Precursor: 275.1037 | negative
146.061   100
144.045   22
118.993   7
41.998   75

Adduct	[M-H]-
Candidate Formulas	C14H16N2O4 (-0.1 ppm), C11H20ClF3O2 (+2.1 ppm), C15H12N6 (-5.0 ppm); 14 CHNOPSFCl formulas within 5 ppm
Formula	C14H16N2O4
Smiles	O=C(O)CCCNC(=O)c1ccc2c(c1)CCC(=O)N2
Instrument	Orbitrap ID-X
Collision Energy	60% (normalized)
